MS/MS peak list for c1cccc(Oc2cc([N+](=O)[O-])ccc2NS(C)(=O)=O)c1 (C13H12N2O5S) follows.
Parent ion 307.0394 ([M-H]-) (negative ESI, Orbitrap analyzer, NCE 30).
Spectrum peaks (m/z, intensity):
m/z	229.061	228.053	78.985	198.055	63.962
I	100	35	24	5	2
